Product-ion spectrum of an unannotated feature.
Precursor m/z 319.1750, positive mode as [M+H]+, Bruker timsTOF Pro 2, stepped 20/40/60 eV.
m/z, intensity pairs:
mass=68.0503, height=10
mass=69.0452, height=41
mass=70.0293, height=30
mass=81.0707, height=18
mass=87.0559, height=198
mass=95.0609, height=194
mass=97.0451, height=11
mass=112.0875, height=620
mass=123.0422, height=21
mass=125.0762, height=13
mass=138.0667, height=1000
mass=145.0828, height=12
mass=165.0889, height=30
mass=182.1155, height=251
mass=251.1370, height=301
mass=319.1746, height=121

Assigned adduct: [M+H]+. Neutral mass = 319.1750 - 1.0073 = 318.1677 Da.
formula_candidates=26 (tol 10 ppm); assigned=C14H21F3N4O; error=+3.1 ppm; rdbe=5
Peak-by-peak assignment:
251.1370 C11H18F3N2O+, loss of C3H4N2
182.1155 C8H15F3N+, loss of C6H7N3O
138.0667 C6H8N3O+, loss of C8H14F3N
112.0875 C5H10N3+, loss of C9H12F3NO
87.0559 C3H7N2O+, loss of C11H15F3N2
Bond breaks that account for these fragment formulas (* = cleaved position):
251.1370 *CCNC(=O)NC1CCCCC1CC(F)(F)F
182.1155 *NC1CCCCC1CC(F)(F)F
138.0667 *C(=O)NCCn1cccn1
112.0875 *NCCn1cccn1
This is 3-[2-(1H-pyrazol-1-yl)ethyl]-1-[(1S,2S)-2-(2,2,2-trifluoroethyl)cyclohexyl]urea (C14H21F3N4O): C1CCCC(CC(F)(F)F)C1NC(=O)NCCn1cccn1
